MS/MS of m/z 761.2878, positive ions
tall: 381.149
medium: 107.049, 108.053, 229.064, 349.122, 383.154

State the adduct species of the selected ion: [2M+H]+. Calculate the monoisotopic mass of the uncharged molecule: 380.1406. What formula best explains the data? C18H24N2O5S. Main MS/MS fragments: 349.122 C17H21N2O4S+, 229.064 C9H13N2O3S+, 107.049 C7H7O+. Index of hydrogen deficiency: 8. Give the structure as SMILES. COCc1ccc(C2CCCN2CCOc2ccc(S(N)(=O)=O)cc2)o1. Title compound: 4-(2-{2-[5-(methoxymethyl)furan-2-yl]pyrrolidin-1-yl}ethoxy)benzene-1-sulfonamide. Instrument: Bruker timsTOF Pro 2. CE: 40 eV. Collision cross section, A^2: 265.2.
